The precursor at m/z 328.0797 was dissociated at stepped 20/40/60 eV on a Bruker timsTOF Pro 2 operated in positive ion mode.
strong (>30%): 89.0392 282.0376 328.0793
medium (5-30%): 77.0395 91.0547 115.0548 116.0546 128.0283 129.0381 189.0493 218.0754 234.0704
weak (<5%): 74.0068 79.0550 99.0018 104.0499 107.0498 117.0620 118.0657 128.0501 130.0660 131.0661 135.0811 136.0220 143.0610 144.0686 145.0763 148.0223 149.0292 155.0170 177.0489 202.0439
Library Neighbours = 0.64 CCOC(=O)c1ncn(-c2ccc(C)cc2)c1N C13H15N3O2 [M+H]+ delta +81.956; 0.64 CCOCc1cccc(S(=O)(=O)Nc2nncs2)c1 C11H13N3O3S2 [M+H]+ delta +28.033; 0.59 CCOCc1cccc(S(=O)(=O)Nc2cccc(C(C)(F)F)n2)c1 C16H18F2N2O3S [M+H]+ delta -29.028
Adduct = [M+H]+
Formula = C13H17N3O3S2
Neutral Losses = C2H6O (ethanol) to 282.0376
Smiles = CCOCc1cccc(S(=O)(=O)N(C)c2nnc(C)s2)c1
